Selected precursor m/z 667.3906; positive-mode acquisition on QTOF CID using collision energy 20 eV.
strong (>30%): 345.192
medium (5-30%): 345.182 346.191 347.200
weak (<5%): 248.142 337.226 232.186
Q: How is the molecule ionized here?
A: [2M+Na]+
Q: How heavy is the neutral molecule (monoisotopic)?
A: 322.2005
Q: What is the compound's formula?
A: C16H26N4O3
Q: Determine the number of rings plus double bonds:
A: 6
